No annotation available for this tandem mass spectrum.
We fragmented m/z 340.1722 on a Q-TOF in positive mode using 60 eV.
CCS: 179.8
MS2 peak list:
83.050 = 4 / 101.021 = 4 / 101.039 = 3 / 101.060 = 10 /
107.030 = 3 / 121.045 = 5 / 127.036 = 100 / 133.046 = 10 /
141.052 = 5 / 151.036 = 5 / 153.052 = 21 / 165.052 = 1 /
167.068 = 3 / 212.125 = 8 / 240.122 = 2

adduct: [M+H]+
formula: C18H23F2NO3
groups: amide, alcohol, benzene ring, piperidine, aryl fluoride
smiles: O=C(N1CCC(Cc2cc(F)ccc2F)CC1)C1(CO)CCCO1
